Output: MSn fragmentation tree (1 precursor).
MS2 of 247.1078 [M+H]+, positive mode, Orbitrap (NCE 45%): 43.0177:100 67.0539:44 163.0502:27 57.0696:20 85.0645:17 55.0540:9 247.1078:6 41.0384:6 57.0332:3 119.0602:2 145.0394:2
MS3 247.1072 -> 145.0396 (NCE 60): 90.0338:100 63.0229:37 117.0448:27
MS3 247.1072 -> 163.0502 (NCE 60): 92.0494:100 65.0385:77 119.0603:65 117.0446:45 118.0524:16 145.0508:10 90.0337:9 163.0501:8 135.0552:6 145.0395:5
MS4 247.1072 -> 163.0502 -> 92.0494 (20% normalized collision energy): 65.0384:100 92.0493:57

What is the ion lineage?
C13H15N2O3+ -(C5H10O2)-> C8H5N2O+
C13H15N2O3+ -(C5H8O)-> C8H7N2O2+
Formula	C13H14N2O3
Smiles	O=C(O)c1ccc2c(c1)ncn2CC1CCCO1
